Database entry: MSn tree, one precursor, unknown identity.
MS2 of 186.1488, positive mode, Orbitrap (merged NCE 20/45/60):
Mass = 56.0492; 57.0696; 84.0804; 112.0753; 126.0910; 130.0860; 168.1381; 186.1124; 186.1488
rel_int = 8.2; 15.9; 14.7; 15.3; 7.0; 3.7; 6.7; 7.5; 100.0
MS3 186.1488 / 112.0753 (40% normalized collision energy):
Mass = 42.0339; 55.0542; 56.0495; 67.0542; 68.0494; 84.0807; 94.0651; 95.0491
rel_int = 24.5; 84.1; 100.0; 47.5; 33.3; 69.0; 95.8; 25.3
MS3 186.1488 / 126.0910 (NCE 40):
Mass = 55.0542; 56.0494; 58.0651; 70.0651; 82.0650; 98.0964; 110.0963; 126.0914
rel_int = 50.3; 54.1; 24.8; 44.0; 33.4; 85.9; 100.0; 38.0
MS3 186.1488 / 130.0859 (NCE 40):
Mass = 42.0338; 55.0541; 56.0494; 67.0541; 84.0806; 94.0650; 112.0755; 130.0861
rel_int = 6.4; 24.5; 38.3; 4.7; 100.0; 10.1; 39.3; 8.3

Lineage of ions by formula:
C10H20NO2+, minus C4H10O gives C6H10NO+
C10H20NO2+, minus C3H8O gives C7H12NO+
C10H20NO2+, minus C4H8 gives C6H12NO2+
adduct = [M+H]+
formula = C10H19NO2
smiles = C1(C(=O)O)CCN(CC(C)C)CC1
